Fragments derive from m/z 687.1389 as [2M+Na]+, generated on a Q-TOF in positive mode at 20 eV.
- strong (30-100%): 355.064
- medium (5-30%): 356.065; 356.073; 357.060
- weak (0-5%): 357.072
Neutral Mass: 332.0743
Formula: C15H13FN4O2S
